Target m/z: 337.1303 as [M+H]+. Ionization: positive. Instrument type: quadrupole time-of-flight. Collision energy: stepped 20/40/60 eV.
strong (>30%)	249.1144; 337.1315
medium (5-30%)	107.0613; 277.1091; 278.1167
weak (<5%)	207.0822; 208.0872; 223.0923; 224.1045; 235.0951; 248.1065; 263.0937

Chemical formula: C18H16N4O3. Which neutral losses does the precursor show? C2H4O2 (acetic acid) to 277.1091. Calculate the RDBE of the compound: 13. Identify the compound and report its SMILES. Cn1cc(-c2ccnc(C=Cc3ccc(OCC(=O)O)cc3)n2)cn1.
